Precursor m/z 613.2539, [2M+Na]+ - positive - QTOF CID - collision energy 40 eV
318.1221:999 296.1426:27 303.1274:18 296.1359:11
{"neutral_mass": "295.1321", "formula": "C17H17N3O2", "precursor_ion": "C34H34N6NaO4+", "fragments": "318.1221 C17H17N3NaO2+", "rdbe": "11"}
